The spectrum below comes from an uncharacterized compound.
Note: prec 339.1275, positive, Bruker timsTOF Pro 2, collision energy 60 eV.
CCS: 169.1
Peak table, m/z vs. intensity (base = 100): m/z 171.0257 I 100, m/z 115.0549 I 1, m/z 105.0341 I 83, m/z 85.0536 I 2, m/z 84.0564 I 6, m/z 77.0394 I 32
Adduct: [M+H]+
Neutral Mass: 338.1190
Precursor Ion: C15H17F2N4O3+
Fragments: 171.0257 C8H5F2O2+; 84.0564 C3H6N3+
Formula: C15H16F2N4O3
Rdbe: 9
Groups: tertiary amine; benzene ring; morpholine
Smiles: Cn1ncnc1C1COCCN1Cc1cccc2c1OC(F)(F)O2
